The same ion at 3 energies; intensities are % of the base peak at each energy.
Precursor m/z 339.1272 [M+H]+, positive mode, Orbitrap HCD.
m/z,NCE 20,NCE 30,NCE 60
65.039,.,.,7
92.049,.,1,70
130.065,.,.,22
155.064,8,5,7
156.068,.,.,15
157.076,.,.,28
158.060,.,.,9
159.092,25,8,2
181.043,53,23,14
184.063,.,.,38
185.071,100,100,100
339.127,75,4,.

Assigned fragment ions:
185.071 C11H9N2O+; 184.063 C11H8N2O+; 181.043 C8H9N2OS+; 159.092 C10H11N2+; 157.076 C10H9N2+; 156.068 C10H8N2+; 92.049 C6H6N+
Provide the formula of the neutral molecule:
C18H18N4OS
Propose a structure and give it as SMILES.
O=C(Nc1nc2c(s1)CCCC2)c1cccn1Cc1ccncc1
